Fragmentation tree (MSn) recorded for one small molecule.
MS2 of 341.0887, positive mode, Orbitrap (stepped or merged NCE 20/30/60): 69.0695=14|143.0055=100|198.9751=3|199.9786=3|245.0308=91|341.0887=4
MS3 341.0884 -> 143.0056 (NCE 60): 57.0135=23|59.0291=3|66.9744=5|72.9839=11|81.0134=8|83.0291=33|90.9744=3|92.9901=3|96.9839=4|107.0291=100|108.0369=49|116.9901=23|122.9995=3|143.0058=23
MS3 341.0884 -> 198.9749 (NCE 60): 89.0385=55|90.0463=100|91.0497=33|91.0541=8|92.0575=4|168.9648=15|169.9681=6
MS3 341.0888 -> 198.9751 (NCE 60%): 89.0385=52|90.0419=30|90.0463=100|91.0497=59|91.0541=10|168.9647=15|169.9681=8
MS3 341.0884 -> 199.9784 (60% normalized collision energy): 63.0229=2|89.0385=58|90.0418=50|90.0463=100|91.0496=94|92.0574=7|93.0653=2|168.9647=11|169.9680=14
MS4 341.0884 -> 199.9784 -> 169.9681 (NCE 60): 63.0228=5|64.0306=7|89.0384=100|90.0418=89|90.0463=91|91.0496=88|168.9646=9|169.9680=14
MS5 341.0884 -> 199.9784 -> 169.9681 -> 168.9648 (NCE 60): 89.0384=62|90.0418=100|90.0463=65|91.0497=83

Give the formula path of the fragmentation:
C16H19ClFN2OS+ -(C9H14N2OS)-> C7H5ClF+
adduct	[M+H]+
formula	C16H18ClFN2OS
smiles	O=C(C1CCCC1)N1CCN=C1SCc1c(F)cccc1Cl
